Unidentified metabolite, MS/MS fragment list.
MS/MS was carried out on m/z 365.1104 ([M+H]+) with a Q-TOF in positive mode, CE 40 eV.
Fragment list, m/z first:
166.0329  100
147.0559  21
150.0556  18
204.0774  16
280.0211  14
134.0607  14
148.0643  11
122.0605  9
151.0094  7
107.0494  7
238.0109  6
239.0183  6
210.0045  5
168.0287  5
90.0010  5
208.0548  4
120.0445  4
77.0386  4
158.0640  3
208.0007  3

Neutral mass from [M+H]+: 365.1104 - 1.0073 = 364.1031 Da.
10 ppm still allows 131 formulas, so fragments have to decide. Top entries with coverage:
C12H17FN4O8 +0.2 ppm, 95%
C14H14F2N8S +0.3 ppm, 100%
C18H15F3N2O3 -1.0 ppm, 98%
C16H20N4O2S2 +1.0 ppm, 100%
C14H22FN2O4PS +2.6 ppm, 98%
Coverage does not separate C16H20N4O2S2 from C14H14F2N8S; the formula is C16H20N4O2S2 (+1.0 ppm, RDBE 9).
Interpreting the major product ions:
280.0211 C11H10N3O2S2+, loss of C5H11N
238.0109 C9H8N3OS2+, loss of C7H13NO
208.0548 C9H10N3OS+, loss of C7H11NOS
158.0640 C7H12NOS+, loss of C9H9N3OS
122.0605 C7H8NO+, loss of C9H13N3OS2
120.0445 C7H6NO+, loss of C9H15N3OS2
107.0494 C7H7O+, loss of C9H14N4OS2
90.0010 C2H4NOS+, loss of C14H17N3OS
77.0386 C6H5+, loss of C10H16N4O2S2; phenyl
Explained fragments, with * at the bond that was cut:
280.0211 *C(=O)CSc1nnc(Nc2ccccc2OC)s1
238.0109 *Sc1nnc(Nc2ccccc2OC)s1
208.0548 *c1nnc(Nc2ccccc2OC)s1
158.0640 *SCC(=O)NC1CCCC1
Assigned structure COc1ccccc1Nc1nnc(SCC(=O)NC2CCCC2)s1; molecular formula C16H20N4O2S2.
